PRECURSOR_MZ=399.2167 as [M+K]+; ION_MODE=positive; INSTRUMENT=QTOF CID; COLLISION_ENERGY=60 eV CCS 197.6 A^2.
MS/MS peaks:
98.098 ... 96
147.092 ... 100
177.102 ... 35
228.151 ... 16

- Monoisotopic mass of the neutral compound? 360.2525
- Empirical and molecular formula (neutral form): C20H32N4O2
- Structure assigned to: N-{[1-(2-hydroxypropyl)piperidin-4-yl]methyl}-N-methyl-4-(pyrrolidin-1-yl)pyridine-2-carboxamide
- Structure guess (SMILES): CC(O)CN1CCC(CN(C)C(=O)c2cc(N3CCCC3)ccn2)CC1
